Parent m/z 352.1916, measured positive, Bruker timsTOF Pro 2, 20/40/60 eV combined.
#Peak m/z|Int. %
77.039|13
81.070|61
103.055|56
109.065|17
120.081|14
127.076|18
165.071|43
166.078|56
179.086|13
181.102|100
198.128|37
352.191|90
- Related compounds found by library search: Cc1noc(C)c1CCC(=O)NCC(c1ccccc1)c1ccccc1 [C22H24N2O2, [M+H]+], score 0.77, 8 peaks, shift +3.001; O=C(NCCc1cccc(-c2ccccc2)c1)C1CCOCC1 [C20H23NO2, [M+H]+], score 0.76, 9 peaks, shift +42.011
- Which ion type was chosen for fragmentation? [M+H]+
- Monoisotopic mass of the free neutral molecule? 351.1834
- Molecular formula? C22H25NO3
- Predicted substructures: carboxylic acid, amide, benzene ring
- Candidate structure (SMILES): O=C(O)C1CCC(C(=O)NCC(c2ccccc2)c2ccccc2)CC1
